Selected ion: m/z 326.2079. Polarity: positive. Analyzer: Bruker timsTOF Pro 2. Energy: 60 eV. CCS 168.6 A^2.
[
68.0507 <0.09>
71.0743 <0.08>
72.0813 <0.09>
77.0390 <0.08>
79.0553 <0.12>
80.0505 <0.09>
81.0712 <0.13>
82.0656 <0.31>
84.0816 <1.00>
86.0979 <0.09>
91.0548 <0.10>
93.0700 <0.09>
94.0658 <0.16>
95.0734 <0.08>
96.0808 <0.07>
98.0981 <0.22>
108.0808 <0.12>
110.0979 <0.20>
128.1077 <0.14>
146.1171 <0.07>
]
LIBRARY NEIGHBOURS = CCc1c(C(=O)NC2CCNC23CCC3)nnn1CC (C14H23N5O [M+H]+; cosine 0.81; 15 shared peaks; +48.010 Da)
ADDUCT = [M+H]+
FORMULA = C16H27N3O4
FRAGMENTS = 110.0979 C7H12N+, 98.0981 C6H12N+, 94.0658 C6H8N+, 84.0816 C5H10N+, 82.0656 C5H8N+
RDBE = 5
SMILES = Cc1noc(C)c1CCCNC(=O)N1CC(CO)OC(C)(C)C1
NAME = N-[3-(3,5-dimethyl-1,2-oxazol-4-yl)propyl]-6-(hydroxymethyl)-2,2-dimethylmorpholine-4-carboxamide
